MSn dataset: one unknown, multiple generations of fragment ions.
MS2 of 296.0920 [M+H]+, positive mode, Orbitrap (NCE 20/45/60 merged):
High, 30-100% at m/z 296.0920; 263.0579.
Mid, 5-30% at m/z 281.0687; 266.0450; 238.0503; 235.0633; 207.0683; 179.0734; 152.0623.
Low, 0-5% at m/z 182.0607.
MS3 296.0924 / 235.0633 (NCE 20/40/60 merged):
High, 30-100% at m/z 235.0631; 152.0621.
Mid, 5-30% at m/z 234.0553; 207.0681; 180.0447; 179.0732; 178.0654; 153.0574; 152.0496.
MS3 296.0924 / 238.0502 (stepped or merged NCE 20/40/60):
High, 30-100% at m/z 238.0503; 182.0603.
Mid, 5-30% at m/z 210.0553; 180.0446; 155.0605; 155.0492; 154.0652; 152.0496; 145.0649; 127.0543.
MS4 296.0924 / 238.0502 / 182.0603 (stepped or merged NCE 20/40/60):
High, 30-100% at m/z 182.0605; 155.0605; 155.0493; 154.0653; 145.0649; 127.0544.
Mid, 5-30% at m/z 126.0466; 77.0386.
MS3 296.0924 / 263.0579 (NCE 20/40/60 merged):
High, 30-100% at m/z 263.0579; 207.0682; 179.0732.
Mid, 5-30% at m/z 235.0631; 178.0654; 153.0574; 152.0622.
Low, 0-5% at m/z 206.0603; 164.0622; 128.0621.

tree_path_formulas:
C17H14NO4+, minus C2H5O2 gives C15H9NO2+
C17H14NO4+, minus C3H6O gives C14H8NO3+, minus C2O2 gives C12H8NO+
C17H14NO4+, minus CH5O gives C16H9NO3+
formula	C17H13NO4
smiles	COc1c(OC)c(O)c2c3c(cc4ccccc42)NC(=O)c13
name	Piperolactam D
main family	Piperaceae
